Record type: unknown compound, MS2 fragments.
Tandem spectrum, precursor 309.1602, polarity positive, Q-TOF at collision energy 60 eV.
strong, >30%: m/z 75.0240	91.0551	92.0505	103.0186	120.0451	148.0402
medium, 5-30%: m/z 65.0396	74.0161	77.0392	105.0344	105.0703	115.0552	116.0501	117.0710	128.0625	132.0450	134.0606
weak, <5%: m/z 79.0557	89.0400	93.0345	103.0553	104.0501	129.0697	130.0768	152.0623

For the [M+H]+ case the neutral comes to 309.1602 - 1.0073 = 308.1529 Da.
Got 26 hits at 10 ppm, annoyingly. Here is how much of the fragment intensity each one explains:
C19H20N2O2 +1.4 ppm, 98%
C16H21FN2O3 -2.3 ppm, 99%
C14H21ClN6 +4.2 ppm, 90%
C12H17FN8O +6.5 ppm, 91%
C16H24N2O2S -9.5 ppm, 98%
Result: C19H20N2O2 (+1.4 ppm, RDBE 11). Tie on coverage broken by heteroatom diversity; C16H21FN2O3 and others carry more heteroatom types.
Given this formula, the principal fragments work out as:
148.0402 C8H6NO2+, loss of C11H15N
120.0451 C7H6NO+, loss of C12H15NO
115.0552 C9H7+, loss of C10H14N2O2
103.0186 C7H3O+, loss of C12H18N2O
92.0505 C6H6N+, loss of C13H15NO2
91.0551 C7H7+, loss of C12H14N2O2; benzyl/tropylium
75.0240 C6H3+, loss of C13H18N2O2
Structural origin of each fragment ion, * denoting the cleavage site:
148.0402 *C(=O)c1cccc(C(N)=O)c1
120.0451 *c1cccc(C(N)=O)c1
91.0551 *Cc1ccccc1
75.0240 *c1ccccc1
The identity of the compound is NC(=O)c1cccc(C(=O)N2CCC(Cc3ccccc3)C2)c1, formula C19H20N2O2.
